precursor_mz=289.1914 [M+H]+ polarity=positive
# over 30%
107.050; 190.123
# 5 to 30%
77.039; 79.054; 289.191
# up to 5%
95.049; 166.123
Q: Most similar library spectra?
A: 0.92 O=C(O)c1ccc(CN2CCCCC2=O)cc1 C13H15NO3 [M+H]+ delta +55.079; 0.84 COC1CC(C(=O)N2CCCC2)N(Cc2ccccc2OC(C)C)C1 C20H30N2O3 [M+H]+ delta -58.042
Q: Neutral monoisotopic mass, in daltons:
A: 288.1838
Q: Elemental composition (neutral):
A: C17H24N2O2
Q: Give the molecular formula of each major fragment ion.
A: 190.123 C12H16NO+; 107.050 C7H7O+; 77.039 C6H5+
Q: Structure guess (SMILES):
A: O=C(NCC1CC1)C1(NCc2cccc(O)c2)CCCC1
Q: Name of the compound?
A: N-(cyclopropylmethyl)-1-{[(3-hydroxyphenyl)methyl]amino}cyclopentane-1-carboxamide
Q: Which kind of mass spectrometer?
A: Bruker timsTOF Pro 2
Q: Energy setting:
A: stepped 20/40/60 eV
Q: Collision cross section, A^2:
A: 176.9
